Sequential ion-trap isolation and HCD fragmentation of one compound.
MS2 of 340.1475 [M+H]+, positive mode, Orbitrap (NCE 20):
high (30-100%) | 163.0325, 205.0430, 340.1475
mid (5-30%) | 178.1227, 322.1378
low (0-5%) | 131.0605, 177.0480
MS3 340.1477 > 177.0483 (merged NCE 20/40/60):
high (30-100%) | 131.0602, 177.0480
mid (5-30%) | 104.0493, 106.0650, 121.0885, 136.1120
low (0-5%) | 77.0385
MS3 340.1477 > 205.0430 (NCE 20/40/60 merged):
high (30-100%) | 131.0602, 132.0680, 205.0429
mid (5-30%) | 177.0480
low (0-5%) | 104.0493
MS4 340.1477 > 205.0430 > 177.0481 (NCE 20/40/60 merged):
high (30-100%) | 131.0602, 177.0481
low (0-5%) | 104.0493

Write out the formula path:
C19H22N3OS+ -(C10H13NO)-> C9H9N2S+
C19H22N3OS+ -(C9H13N)-> C10H9N2OS+ -(CO)-> C9H9N2S+
What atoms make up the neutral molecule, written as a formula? C19H21N3OS. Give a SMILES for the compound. Cc1cc(C)c(NC(=O)CSCc2nc3ccccc3[nH]2)c(C)c1.
